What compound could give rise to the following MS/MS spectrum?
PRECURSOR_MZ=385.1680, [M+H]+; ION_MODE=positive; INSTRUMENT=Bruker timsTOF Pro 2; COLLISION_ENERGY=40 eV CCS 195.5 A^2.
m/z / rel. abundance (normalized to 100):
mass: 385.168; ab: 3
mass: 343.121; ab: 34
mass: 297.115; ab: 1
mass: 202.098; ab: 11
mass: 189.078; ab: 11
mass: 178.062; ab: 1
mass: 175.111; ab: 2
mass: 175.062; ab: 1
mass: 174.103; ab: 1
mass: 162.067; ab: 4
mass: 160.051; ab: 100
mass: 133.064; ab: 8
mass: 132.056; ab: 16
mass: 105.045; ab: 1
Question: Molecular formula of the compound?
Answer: C20H21FN4O3
Question: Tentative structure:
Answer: Cc1nc2c(cnn2C(C)C)cc1C(=O)NCC(C(=O)O)c1ccc(F)cc1
